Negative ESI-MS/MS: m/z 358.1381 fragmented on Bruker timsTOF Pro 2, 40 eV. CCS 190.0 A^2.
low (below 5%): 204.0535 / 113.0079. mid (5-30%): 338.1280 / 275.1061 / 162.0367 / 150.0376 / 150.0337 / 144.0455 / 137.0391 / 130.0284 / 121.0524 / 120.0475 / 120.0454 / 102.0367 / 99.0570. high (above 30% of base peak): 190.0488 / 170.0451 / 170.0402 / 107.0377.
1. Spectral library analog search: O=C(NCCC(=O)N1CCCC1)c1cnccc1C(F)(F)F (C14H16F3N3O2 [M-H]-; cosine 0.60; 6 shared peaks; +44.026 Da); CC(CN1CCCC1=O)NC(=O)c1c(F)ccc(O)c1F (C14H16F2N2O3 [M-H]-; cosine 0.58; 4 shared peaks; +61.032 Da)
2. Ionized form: [M-H]-
3. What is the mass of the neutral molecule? 359.1457
4. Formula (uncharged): C16H20F3N3O3
5. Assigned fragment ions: 190.0488 C8H7F3NO-, 130.0284 C8H4NO-, 107.0377 C6H5NO-
6. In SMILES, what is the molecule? O=C(CNC(=O)CNc1cccc(OCC(F)(F)F)c1)N1CCCC1
